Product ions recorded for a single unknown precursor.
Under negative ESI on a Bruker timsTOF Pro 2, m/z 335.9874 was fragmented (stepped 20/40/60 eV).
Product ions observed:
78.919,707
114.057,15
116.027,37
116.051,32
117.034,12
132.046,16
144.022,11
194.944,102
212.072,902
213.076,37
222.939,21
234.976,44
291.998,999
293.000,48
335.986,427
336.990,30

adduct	[M-H]-
formula	C14H12BrNO4
groups	carboxylic acid, amide, benzene ring, pyrrolidine, furan, aryl bromide
smiles	O=C(O)C1CCCN1C(=O)c1cc2cccc(Br)c2o1
